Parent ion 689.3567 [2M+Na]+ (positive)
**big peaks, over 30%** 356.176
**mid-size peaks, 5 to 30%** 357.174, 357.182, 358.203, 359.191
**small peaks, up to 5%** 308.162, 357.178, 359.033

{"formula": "C21H23N3O", "rdbe": "12", "instrument": "Bruker timsTOF Pro 2", "collision_energy": "20 eV", "ccs": "285.3"}
